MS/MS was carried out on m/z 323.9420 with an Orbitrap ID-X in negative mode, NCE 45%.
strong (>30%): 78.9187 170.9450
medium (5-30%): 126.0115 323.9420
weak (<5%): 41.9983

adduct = [M-H]-
neutral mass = 324.9505
precursor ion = C13H8BrClNO2-
fragments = 170.9450 C6H4BrO-, 126.0115 C6H5ClN-, 78.9187 Br-
diagnostic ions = 78.9187 = bromide, 41.9983 = cyanate
formula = C13H9BrClNO2
rdbe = 9
class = Anilides
groups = amide; phenol; benzene ring; aryl chloride; aryl bromide
smiles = O=C(Nc1ccc(Cl)cc1)c1cc(Br)ccc1O
name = 5-Bromo-4'-chlorosalicylanilide
